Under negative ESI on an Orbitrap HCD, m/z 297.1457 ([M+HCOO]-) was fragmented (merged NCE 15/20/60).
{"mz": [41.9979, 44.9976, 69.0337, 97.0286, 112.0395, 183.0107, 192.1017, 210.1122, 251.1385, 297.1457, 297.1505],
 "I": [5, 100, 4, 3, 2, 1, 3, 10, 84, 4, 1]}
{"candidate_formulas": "C13H20N2O3 (+0.4 ppm), C11H22F2N2S (+1.3 ppm), C8H21ClN6O (+3.8 ppm), C10H21FN2O4 (-4.1 ppm); 5 CHNOPSFCl formulas within 5 ppm", "formula": "C13H20N2O3", "neutral_losses": "CH2O2 (formic acid from the adduct) to 251.1385", "smiles": "Cc1noc(C)c1CC(=O)NC1(CO)CCCC1"}
